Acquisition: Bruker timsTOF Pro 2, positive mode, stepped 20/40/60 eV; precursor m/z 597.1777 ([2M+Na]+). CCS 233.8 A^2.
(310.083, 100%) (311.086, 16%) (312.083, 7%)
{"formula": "C11H17N3O4S"}
